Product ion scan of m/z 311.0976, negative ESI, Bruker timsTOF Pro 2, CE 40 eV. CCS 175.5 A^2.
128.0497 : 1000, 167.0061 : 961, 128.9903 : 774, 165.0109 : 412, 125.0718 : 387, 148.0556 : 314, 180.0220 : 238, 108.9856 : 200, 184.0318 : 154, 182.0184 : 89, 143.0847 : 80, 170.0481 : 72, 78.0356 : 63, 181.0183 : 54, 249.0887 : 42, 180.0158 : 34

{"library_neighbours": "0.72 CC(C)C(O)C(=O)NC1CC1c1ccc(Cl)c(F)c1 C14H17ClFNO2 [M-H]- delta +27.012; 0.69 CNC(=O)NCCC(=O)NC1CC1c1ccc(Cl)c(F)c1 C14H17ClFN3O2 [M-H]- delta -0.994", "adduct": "[M-H]-", "neutral_mass": "312.1041", "candidate_formulas": "C15H18ClFN2O2 (+2.5 ppm), C13H22F2O2S2 (+6.2 ppm), C9H21N4O4PS (+8.9 ppm); 49 CHNOPSFCl formulas within 10 ppm", "formula": "C15H18ClFN2O2", "smiles": "C1C(NC(=O)NC2CCOCC2)C1c1ccc(Cl)c(F)c1"}
